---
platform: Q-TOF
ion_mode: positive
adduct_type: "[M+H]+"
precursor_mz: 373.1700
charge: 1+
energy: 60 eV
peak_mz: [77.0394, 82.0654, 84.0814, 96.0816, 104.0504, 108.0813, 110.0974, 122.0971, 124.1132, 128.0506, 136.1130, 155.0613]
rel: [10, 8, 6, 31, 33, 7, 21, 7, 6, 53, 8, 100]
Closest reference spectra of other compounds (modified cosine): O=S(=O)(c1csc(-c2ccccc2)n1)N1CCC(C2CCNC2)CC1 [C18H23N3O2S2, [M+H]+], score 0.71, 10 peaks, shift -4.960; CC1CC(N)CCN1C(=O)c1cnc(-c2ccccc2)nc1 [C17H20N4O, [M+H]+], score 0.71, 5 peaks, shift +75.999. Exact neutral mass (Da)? 372.1620. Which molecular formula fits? C19H24N4O2S. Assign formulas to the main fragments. 155.0613 C10H7N2+, 110.0974 C7H12N+, 96.0816 C6H10N+. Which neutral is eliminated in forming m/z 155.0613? C9H18N2O2S. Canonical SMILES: O=S(=O)(c1cnc(-c2ccccc2)nc1)N1CCCC2CNCCCC21.
